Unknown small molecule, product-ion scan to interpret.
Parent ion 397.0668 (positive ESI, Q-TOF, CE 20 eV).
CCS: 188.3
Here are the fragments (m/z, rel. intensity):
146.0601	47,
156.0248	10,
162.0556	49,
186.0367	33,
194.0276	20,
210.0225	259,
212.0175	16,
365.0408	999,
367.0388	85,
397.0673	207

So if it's [M+H]+, the molecule itself is 397.0668 - 1.0073 = 396.0595 Da.
Filtering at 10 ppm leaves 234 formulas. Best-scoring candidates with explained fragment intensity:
C15H8F4N6O3 +0.3 ppm, 94%
C14H9N10O3P -0.4 ppm, 94%
C19H12N2O8 +0.4 ppm, 94%
C17H14F2N2O5S +0.9 ppm, 94%
The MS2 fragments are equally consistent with C17H14F2N2O5S and with C19H12N2O8; C17H14F2N2O5S is the formula (+0.9 ppm, RDBE 11).
Product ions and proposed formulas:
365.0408 C16H11F2N2O4S+, loss of methanol (CH4O)
210.0225 C9H8NO3S+, loss of C8H7F2NO2
146.0601 C9H8NO+, loss of C8H7F2NO4S
Confirmed: C(=O)(OC)c1cc(NS(=O)(=O)c2ccc3c(c2)CCC(=O)N3)c(F)cc1F (C17H14F2N2O5S).
